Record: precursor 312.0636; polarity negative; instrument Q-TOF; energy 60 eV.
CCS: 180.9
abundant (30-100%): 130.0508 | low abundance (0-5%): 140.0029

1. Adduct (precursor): [M-H]-
2. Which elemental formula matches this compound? C14H16ClNO5
3. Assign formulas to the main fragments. 130.0508 C5H8NO3-
4. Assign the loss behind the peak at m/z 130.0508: C9H7ClO2
5. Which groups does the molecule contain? carboxylic acid, amide, methoxy, benzene ring, morpholine, aryl chloride
6. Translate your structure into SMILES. COc1ccc(Cl)cc1CC(=O)N1CCOC(C(=O)O)C1
